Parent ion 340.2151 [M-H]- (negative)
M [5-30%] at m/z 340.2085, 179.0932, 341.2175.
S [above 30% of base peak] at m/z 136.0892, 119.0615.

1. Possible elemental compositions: C16H28FN5O2 (-1.0 ppm), C19H27N5O (+2.4 ppm), C19H35NS2 (+3.8 ppm), C14H27F4N5 (+6.2 ppm); 17 CHNOPSFCl formulas within 10 ppm
2. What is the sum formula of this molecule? C19H27N5O
3. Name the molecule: 1-[2-(dimethylamino)-2-(4-methylphenyl)ethyl]-3-(4,5,6,7-tetrahydro-1H-indazol-7-yl)urea
4. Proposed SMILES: Cc1ccc(C(CNC(=O)NC2CCCc3cn[nH]c32)N(C)C)cc1
5. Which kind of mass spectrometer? Bruker timsTOF Pro 2
6. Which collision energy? 20 eV
7. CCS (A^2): 189.1
